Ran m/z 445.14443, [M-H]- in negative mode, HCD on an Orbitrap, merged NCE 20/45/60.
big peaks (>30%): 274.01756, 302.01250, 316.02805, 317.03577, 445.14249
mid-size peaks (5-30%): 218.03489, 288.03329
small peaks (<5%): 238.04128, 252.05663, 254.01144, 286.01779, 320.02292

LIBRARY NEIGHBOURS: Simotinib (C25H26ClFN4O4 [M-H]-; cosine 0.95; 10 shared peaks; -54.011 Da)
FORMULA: C22H24ClFN4O3
SMILES: COc1cc2ncnc(Nc3ccc(F)c(Cl)c3)c2cc1OCCCN1CCOCC1
NAME: Gefitinib
